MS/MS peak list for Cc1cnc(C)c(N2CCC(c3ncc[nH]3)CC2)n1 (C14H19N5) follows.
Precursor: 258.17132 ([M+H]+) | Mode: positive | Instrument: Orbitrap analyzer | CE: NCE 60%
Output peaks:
(56.04921, 15)
(59.04885, 34)
(69.04439, 17)
(80.04914, 23)
(81.04438, 39)
(98.09606, 24)
(106.05221, 20)
(107.06006, 83)
(109.07574, 25)
(119.06010, 34)
(120.06790, 44)
(121.07572, 14)
(133.07572, 14)
(135.09145, 96)
(136.08668, 26)
(188.11823, 100)
